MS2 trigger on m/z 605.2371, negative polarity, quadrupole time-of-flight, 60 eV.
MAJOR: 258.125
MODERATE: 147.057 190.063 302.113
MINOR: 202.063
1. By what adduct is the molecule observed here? [2M-H]-
2. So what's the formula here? C15H17N3O4
3. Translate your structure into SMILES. Cn1c(=O)[nH]c2ccc(C(=O)N3CCCC3CC(=O)O)cc21
